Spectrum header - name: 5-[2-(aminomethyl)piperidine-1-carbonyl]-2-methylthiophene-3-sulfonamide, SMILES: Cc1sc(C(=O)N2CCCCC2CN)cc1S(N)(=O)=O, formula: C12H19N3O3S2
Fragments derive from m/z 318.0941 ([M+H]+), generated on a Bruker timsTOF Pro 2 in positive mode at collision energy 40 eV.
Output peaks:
79.055[55]
81.071[130]
94.996[115]
98.097[207]
122.991[30]
158.957[39]
186.953[418]
203.979[1000]
220.080[27]
236.075[63]
301.068[525]
Ion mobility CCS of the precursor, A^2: 180.1
